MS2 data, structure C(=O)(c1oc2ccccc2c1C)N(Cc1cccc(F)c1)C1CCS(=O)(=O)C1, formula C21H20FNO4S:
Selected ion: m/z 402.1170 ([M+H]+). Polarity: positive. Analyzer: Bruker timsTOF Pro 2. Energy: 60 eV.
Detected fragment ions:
#Peak m/z	I	Ion
77.0391	9	C6H5+
83.0298	10
103.0548	39
109.0454	94	C7H6F+
115.0549	7
131.0503	8
145.0652	2
159.0447	100
